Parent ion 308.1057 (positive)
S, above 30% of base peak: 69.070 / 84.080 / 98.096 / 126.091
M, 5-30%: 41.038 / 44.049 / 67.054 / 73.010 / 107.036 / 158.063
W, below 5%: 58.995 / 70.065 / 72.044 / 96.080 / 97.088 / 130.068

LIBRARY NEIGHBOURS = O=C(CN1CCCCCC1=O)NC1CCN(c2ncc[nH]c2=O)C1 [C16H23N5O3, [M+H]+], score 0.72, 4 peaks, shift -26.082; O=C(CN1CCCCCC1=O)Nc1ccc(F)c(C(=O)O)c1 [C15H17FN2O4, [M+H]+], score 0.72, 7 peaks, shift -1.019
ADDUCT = [M+H]+
CANDIDATE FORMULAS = C14H17N3O3S (-2.1 ppm), C8H16F3N3O6 (-2.3 ppm), C7H20ClFN5O3P (+2.6 ppm), C15H18NO4P (+3.5 ppm); 23 CHNOPSFCl formulas within 5 ppm
FORMULA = C14H17N3O3S
FRAGMENTS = 126.091 C7H12NO+, 98.096 C6H12N+, 84.080 C5H10N+
DIAGNOSTIC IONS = 84.080 = tetrahydropyridinium (piperidine type)
SMILES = C1(=O)C(CSc2nnc(-c3ccoc3C)o2)CCCN1C
INSTRUMENT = Orbitrap ID-X
COLLISION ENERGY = NCE 60%
